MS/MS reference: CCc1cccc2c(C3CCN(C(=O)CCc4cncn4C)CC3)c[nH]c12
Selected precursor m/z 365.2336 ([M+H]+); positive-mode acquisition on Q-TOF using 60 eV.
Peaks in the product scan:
high: 95.061 [C5H7N2+], 109.077 [C6H9N2+], 137.072 [C7H9N2O+]
mid: 83.061 [C4H7N2+], 84.081 [C5H10N+], 158.097 [C11H12N+], 171.105 [C12H13N+]
low: 118.065 [C8H8N+], 155.074 [C11H9N+], 156.081 [C11H10N+], 166.099 [C8H12N3O+], 184.113 [C13H14N+]
Ion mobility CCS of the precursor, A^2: 189.2
